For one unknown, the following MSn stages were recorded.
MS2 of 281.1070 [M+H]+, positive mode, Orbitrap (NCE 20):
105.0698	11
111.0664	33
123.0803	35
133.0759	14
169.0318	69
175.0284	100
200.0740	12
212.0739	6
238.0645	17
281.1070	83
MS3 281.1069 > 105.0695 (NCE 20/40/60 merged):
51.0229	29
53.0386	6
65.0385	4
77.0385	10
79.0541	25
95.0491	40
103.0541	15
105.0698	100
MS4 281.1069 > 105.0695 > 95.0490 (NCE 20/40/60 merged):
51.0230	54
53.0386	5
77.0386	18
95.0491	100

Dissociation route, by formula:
C12H17N4O2S+ -(C4H8N4O2S)-> C8H9+
What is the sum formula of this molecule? C12H16N4O2S. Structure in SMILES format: c1(C)cc(C)ccc1S(=O)(=O)N(C)Cc1ncn[nH]1.
